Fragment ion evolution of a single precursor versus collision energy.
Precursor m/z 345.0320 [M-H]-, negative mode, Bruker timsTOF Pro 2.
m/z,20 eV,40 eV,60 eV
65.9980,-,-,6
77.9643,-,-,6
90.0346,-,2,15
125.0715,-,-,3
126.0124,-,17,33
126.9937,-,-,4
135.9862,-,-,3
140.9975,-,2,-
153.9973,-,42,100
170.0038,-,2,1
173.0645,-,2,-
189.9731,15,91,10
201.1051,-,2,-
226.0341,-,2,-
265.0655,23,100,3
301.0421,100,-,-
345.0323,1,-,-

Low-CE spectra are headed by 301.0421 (C12H14ClN2O3S-); high-CE spectra are headed by 153.9973 (C6H4NO2S-).
Fragments	301.0421 C12H14ClN2O3S-, 265.0655 C12H13N2O3S-, 189.9731 C6H5ClNO2S-, 153.9973 C6H4NO2S-
Formula	C13H15ClN2O5S
Smiles	CC1(CNS(=O)(=O)c2ccc(C(=O)O)c(Cl)c2)CCC(=O)N1
